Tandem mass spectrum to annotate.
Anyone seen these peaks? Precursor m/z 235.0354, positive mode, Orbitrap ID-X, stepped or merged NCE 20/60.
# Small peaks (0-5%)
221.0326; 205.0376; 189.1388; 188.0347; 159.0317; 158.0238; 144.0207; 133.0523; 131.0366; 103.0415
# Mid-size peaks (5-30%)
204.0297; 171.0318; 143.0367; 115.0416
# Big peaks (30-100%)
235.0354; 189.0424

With [M+H]+ as the ion type, we get M = 235.0354 - 1.0073 = 234.0281.
At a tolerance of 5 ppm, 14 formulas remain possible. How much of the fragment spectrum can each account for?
C11H10N2S2 -1.8 ppm, 11%
C10H6N2O5 +1.9 ppm, 99%
C5H9F3N2O3S -2.0 ppm, 13%
C8H8F2N2O2S +2.9 ppm, 76%
Anyone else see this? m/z 143.0367 fits C9H5NO+ from C10H6N2O5 but nothing from C8H8F2N2O2S.
C10H6N2O5 was retained as the molecular formula: +1.9 ppm, RDBE 9, best fragment agreement.
Explained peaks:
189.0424 C10H7NO3+, loss of a nitro radical (NO2)
188.0347 C10H6NO3+, loss of HNO2
171.0318 C10H5NO2+, loss of H2NO3
143.0367 C9H5NO+, loss of CH2NO4
115.0416 C8H5N+, loss of C2H2NO5
Substructure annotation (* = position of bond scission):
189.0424 *c1cccc2c(=O)c(C(=O)O)c[nH]c12
188.0347 *c1cccc2c(=O)c(C(=O)O)c[nH]c12
171.0318 *C(=O)c1c[nH]c2c(*)cccc2c1=O
143.0367 *c1c[nH]c2c(*)cccc2c1=O
Conclusion: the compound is O=C(O)c1c[nH]c2c([N+](=O)[O-])cccc2c1=O, formula C10H6N2O5.
Class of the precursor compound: Organoheterocyclic compounds > Quinolines and derivatives > Quinoline carboxylic acids
